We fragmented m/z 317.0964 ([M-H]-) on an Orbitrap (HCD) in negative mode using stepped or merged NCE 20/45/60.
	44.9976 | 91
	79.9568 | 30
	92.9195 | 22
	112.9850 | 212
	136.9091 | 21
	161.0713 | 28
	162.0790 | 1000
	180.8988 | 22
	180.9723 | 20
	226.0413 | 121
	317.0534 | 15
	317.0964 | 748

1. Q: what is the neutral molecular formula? C16H18N2O3S
2. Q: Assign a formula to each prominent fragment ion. 226.0413 C9H10N2O3S-; 162.0790 C9H10N2O-
3. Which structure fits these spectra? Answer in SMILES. CNC(=O)Cc1ccc(NS(=O)(=O)Cc2ccccc2)cc1
